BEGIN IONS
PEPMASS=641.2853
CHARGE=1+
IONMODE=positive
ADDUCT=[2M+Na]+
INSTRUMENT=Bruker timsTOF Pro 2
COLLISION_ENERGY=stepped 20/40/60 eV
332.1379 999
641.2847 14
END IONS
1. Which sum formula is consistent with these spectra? C18H19N3O2
